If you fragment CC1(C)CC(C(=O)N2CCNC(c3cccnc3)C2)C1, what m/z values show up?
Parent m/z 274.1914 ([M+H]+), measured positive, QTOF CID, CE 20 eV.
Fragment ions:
274.192 / 100 = C16H24N3O+, 164.119 / 93 = C9H14N3+, 154.123 / 12 = C9H16NO+, 257.166 / 5 = C16H21N2O+, 83.086 / 4 = C6H11+, 147.092 / 2 = C9H11N2+
CCS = 170.2
